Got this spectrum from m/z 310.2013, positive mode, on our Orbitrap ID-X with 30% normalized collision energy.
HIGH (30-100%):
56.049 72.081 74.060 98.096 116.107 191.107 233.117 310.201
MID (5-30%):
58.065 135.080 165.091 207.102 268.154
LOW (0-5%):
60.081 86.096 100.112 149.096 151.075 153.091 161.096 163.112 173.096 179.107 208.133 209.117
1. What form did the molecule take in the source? [M+H]+
2. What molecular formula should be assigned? C17H27NO4
3. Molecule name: Metipranolol
4. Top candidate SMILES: CC(=O)Oc1c(C)cc(OCC(O)CNC(C)C)c(C)c1C
